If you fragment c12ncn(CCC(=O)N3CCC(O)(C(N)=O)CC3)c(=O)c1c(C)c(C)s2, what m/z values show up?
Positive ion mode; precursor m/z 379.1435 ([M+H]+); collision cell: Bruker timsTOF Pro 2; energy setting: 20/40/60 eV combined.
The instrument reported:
strong (>30%): 181.044 [C8H9N2OS+] 199.108 [C9H15N2O3+] 235.054 [C11H11N2O2S+]
medium (5-30%): 98.061 [C5H8NO+] 110.061 [C6H8NO+] 145.098 [C6H13N2O2+] 154.087 [C8H12NO2+] 163.033 [C8H7N2S+] 379.144 [C17H23N4O4S+]
weak (<5%): 83.050 [C5H7O+] 100.076 [C5H10NO+] 109.076 [C6H9N2+] 127.087 [C6H11N2O+] 143.082 [C6H11N2O2+] 154.033
Ion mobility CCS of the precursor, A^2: 181.2
